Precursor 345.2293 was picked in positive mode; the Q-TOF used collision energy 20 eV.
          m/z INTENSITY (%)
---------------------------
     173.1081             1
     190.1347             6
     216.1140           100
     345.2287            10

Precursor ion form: [M+H]+
Computed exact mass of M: 344.2212
Best-fit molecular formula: C19H28N4O2
What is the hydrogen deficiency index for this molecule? 8
Annotation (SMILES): C1CCC(C(CC)NC(=O)NCCc2nc3ccccc3n2CC)O1
